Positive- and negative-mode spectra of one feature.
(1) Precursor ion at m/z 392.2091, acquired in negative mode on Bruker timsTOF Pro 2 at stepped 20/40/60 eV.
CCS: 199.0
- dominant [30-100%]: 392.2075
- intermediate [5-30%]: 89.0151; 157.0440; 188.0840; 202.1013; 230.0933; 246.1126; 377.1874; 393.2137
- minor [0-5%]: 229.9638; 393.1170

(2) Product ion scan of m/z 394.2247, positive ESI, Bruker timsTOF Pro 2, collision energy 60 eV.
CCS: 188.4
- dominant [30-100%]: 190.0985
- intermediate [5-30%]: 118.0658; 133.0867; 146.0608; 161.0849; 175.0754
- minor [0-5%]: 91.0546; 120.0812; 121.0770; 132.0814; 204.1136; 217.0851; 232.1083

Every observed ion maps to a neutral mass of 393.2164 from 392.2091 as [M-H]-; 393.2174 from 394.2247 as [M+H]+.
Formula: C22H27N5O2
Fragments: from the [M-H]- precursor, 377.1874 C21H23N5O2-; 246.1126 C12H14N4O2-; 230.0933 C12H12N3O2-; 188.0840 C10H10N3O-
Smiles: Cc1nc2c(c(C)c1CCC(=O)N1CCC(Nc3ccccc3)C1)c(=O)[nH]n2C
